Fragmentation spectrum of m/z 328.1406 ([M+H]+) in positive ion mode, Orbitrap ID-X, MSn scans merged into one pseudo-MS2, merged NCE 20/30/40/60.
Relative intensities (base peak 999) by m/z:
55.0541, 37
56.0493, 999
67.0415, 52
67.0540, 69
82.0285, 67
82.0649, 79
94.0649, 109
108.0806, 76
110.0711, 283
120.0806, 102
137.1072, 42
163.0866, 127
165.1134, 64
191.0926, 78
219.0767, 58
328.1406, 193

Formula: C16H17N5O3
Smiles: O=C(Nc1ccc2c(c1)OCO2)N1CC(n2cc(C3CC3)nn2)C1
